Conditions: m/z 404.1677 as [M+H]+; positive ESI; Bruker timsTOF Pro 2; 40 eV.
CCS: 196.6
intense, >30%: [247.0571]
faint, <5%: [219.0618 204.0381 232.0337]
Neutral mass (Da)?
403.1595
Looking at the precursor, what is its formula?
C22H24F2NO4+
Label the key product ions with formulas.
247.0571 C14H9F2O2+, 219.0618 C13H9F2O+
Composition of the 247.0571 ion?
C14H9F2O2+
Fragment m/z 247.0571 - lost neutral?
C8H15NO2
Write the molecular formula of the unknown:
C22H23F2NO4
Total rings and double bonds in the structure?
11
Structural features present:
ester, amide, methoxy, benzene ring, aryl fluoride
In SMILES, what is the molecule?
COC(=O)C(C)CN(C(=O)c1ccc(-c2ccc(OC)cc2F)cc1F)C1CC1
